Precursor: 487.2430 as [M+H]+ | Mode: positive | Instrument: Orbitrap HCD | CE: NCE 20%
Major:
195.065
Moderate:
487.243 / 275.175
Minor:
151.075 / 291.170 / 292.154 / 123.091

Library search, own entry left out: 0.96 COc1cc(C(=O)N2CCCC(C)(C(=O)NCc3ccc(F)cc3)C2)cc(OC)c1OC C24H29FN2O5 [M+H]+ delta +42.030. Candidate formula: C26H34N2O7. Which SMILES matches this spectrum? c1(CNC(=O)C2(C)CCN(C(=O)c3cc(OC)c(OC)c(OC)c3)CC2)cc(OC)cc(OC)c1. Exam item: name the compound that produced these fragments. N-[(3,5-DIMETHOXYPHENYL)METHYL]-4-METHYL-1-(3,4,5-TRIMETHOXYBENZOYL)PIPERIDINE-4-CARBOXAMIDE.
